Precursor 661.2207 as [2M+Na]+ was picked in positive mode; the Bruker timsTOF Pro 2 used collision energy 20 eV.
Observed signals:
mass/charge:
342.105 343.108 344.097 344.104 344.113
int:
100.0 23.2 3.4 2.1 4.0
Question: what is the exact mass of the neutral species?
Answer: 319.1155
Question: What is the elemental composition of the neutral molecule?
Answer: C16H18FN3OS
Question: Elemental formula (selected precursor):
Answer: C32H36F2N6NaO2S2+
Question: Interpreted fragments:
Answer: 342.105 C16H18FN3NaOS+
